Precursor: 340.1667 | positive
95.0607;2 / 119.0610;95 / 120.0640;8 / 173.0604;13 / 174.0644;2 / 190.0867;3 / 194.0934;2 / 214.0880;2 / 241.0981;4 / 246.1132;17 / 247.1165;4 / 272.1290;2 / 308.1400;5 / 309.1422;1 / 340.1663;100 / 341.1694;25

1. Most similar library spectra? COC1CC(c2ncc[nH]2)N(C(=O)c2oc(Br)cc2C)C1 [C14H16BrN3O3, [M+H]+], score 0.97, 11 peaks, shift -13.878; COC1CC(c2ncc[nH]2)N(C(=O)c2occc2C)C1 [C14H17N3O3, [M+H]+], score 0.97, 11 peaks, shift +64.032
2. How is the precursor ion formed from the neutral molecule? [M+H]+
3. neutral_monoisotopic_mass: 339.1583
4. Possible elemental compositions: C19H21N3O3 (+3.3 ppm), C11H25N5O5S (+5.3 ppm), C9H22ClF4N7 (+9.7 ppm), C13H26FN3O4S (-10.0 ppm); 44 CHNOPSFCl formulas within 10 ppm
5. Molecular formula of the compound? C19H21N3O3
6. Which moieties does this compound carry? amide, methoxy, benzene ring, pyrrolidine, furan, imidazole
7. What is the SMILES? CCc1c(C(=O)N2CC(OC)CC2c2ncc[nH]2)oc2ccccc12
8. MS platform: Bruker timsTOF Pro 2
9. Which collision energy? 20 eV
10. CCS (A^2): 184.0
